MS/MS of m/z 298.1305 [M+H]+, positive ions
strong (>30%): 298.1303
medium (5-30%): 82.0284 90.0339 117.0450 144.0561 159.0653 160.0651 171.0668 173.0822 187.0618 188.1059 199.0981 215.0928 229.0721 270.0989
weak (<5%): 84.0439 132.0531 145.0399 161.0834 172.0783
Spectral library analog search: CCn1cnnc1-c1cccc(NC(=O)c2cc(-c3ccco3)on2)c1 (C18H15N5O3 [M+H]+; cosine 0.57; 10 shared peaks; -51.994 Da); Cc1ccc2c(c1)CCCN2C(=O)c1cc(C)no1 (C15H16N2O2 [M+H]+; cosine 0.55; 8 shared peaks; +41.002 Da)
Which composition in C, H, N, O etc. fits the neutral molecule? C15H15N5O2
Composition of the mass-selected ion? C15H16N5O2+
Assigned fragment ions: 270.0989 C13H12N5O2+; 187.0618 C9H7N4O+; 144.0561 C8H6N3+
Rings/DBs: 11
Predicted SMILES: CCn1cnnc1-c1cccc(NC(=O)c2cc(C)no2)c1
Instrument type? Bruker timsTOF Pro 2
Which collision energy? stepped 20/40/60 eV
Collision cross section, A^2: 174.3
